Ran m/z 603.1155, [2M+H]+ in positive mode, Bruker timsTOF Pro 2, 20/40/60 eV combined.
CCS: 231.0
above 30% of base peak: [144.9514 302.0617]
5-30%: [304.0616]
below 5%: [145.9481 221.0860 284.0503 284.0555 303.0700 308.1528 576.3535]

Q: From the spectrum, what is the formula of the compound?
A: C13H16ClNO3S
Q: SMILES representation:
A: O=C(O)CCC1CCCN(C(=O)c2ccsc2Cl)C1
